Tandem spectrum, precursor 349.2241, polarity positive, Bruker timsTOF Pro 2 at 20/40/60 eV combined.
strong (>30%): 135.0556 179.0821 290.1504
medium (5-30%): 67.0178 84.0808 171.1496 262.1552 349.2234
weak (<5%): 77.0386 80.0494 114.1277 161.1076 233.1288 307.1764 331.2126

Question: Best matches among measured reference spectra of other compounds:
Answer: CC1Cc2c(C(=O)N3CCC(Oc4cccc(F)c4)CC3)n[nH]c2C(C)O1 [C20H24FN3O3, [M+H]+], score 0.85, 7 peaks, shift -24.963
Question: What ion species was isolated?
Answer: [M+H]+
Question: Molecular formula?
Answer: C18H28N4O3
Question: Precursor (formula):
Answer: C18H29N4O3+
Question: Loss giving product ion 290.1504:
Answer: C3H9N
Question: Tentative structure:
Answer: CC1Cc2c(C(=O)N3CC(=O)N(C(C)C)C(C)(C)C3)n[nH]c2C(C)O1
